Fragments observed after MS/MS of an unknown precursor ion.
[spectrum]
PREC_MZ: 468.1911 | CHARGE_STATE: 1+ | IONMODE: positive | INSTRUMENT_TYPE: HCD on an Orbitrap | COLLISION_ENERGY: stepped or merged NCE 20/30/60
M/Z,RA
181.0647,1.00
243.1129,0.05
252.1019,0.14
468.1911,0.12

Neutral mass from [M+H]+: 468.1911 - 1.0073 = 467.1838 Da.
5 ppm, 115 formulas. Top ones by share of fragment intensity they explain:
C20H29N5O6S -0.1 ppm, 100%
C23H26ClN7O2 +0.4 ppm, 100%
C18H23F2N9O4 -0.6 ppm, 100%
C22H26N7O3P +0.7 ppm, 100%
C28H25N3O4 -1.5 ppm, 100%
Result: C28H25N3O4 (-1.5 ppm, RDBE 18). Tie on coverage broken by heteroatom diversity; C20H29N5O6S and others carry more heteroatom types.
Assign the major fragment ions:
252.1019 C16H14NO2+, loss of C12H12N2O2
243.1129 C14H15N2O2+, loss of C14H11NO2
181.0647 C13H9O+, loss of C15H17N3O3
Observed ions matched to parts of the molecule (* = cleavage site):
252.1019 *CCNC(=O)C1c2ccccc2Oc2ccccc21
243.1129 *CCn1nc(-c2ccc(OCC)cc2)ccc1=O
181.0647 *C1c2ccccc2Oc2ccccc21
The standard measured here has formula C28H25N3O4 and structure CCOc1ccc(-c2ccc(=O)n(CCNC(=O)C3c4ccccc4Oc4ccccc43)n2)cc1.
